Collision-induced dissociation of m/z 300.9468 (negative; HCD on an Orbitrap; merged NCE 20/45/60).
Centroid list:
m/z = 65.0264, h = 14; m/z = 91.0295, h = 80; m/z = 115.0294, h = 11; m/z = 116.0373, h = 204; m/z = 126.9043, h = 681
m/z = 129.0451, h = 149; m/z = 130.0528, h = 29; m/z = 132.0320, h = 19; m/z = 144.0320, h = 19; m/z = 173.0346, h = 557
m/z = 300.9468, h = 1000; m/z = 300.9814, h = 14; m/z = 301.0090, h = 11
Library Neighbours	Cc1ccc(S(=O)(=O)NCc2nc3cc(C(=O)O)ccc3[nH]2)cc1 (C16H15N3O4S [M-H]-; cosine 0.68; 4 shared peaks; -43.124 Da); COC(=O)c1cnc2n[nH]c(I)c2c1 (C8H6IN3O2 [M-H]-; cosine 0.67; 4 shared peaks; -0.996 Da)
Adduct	[M-H]-
Formula	C9H7IN2O2
Diagnostic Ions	126.9043 = iodide
Name	Methyl 5-iodo-1H-indazole-6-carboxylate
Smiles	COC(=O)c1cc2[nH]ncc2cc1I
